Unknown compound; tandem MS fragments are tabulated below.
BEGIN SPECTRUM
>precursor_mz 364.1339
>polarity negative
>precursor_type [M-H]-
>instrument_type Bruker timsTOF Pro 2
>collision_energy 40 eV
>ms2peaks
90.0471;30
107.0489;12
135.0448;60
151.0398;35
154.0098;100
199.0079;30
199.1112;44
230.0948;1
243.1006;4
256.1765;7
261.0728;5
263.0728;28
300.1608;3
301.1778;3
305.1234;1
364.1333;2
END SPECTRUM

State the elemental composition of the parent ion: C17H22N3O4S-. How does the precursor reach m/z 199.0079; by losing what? C9H15N3. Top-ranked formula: C17H23N3O4S. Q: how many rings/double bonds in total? 8. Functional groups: carboxylic acid; sulfonamide; benzene ring; pyrazole. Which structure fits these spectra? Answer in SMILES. c1(C)cc(S(=O)(=O)Nc2cnn(CC(C)C)c2CC)ccc1C(=O)O.
